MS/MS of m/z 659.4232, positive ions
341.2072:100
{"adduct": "[2M+Na]+", "formula": "C16H26N6O", "fragments": "341.2072 C16H26N6NaO+", "rdbe": "7", "instrument": "Bruker timsTOF Pro 2", "collision_energy": "20 eV", "ccs": "276.2"}
